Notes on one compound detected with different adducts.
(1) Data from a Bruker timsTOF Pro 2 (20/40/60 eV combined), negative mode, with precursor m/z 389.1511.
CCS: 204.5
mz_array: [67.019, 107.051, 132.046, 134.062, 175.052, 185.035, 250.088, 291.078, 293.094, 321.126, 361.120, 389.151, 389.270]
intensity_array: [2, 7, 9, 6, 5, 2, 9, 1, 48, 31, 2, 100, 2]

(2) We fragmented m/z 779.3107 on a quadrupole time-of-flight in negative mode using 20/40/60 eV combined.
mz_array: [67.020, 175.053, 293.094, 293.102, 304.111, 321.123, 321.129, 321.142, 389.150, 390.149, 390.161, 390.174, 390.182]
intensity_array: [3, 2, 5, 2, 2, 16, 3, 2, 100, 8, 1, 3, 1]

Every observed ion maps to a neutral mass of 390.1584 from 389.1511 as [M-H]-; 390.1590 from 779.3107 as [2M-H]-.
formula: C23H22N2O4
fragments: from the [2M-H]- precursor, 389.150 C23H21N2O4-, 321.123 C19H17N2O3-, 293.094 C17H13N2O3-
smiles: Cc1ccc(C(=O)NC2CCOc3c(C)cccc32)cc1NC(=O)c1ccco1
name: N-(2-methyl-5-{[(4S)-8-methyl-3,4-dihydro-2H-1-benzopyran-4-yl]carbamoyl}phenyl)furan-2-carboxamide
